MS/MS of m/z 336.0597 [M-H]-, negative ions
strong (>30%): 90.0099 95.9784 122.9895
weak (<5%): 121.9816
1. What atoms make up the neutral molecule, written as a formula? C13H15N5O2S2
2. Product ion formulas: 95.9784 C3N2S-
3. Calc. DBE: 9
4. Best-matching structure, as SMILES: CCc1nc(S(=O)(=O)Nc2ncc(C#N)s2)cn1CC1CC1
5. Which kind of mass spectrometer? Bruker timsTOF Pro 2
6. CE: 60 eV
7. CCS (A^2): 249.6
